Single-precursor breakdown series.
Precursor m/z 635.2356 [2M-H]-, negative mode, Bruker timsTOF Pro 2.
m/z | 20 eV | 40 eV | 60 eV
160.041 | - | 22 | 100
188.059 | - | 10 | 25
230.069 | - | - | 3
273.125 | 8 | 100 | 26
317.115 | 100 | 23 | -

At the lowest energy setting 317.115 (C16H17N2O5-) is the base peak; at the highest, 160.041 (C9H6NO2-) is.
fragments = 317.115 C16H17N2O5-, 273.125 C15H17N2O3-, 188.059 C10H8N2O2-, 160.041 C9H6NO2-
formula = C16H18N2O5
smiles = CC(C)CC(NC(=O)c1ccc2c(c1)C(=O)N(C)C2=O)C(=O)O
